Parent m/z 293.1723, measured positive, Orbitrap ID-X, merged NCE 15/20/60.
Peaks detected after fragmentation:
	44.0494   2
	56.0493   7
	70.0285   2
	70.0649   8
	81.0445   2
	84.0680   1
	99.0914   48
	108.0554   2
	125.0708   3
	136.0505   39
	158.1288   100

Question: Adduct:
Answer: [M+H]+
Question: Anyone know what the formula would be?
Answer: C13H20N6O2
Question: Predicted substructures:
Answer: amide; tertiary amine; urea; piperazine
Question: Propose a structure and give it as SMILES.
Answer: CNC(=O)CN1CCN(C(=O)Nc2ccnnc2C)CC1
